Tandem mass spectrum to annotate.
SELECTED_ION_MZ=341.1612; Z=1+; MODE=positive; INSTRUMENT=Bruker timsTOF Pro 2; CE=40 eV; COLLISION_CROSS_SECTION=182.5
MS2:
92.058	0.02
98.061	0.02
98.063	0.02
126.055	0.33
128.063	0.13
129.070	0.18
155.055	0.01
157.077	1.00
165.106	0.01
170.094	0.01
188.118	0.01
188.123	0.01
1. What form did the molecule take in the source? [M+H]+
2. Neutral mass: 340.1535
3. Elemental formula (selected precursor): C18H21N4O3+
4. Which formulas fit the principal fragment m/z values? 157.077 C10H9N2+, 126.055 C6H8NO2+
5. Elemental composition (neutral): C18H20N4O3
6. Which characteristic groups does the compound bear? amide; imide; benzene ring; pyrazole
7. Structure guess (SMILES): O=C1CCC(=O)N1C(C)C(=O)N(C)Cc1cc(-c2ccccc2)[nH]n1
